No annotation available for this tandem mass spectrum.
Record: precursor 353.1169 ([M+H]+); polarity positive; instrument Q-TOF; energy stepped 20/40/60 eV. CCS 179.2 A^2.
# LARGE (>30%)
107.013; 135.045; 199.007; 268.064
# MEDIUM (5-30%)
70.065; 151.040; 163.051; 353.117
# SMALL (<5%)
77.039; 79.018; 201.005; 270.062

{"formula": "C16H20N2O5S", "smiles": "C=CCNC(=O)C1CCCN1S(=O)(=O)c1ccc2c(c1)OCCO2"}
